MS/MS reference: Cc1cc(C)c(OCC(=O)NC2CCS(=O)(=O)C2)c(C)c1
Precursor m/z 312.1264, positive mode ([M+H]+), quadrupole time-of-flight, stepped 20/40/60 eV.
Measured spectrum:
[Masse 119.086, Int. 1.00 | Masse 149.097, Int. 0.98 | Masse 148.043, Int. 0.63 | Masse 136.089, Int. 0.46 | Masse 91.054, Int. 0.38 | Masse 121.065, Int. 0.32 | Masse 312.126, Int. 0.19 | Masse 135.081, Int. 0.14 | Masse 117.070, Int. 0.12 | Masse 77.039, Int. 0.10 | Masse 103.054, Int. 0.08 | Masse 104.062, Int. 0.07]
CCS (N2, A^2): 176.4
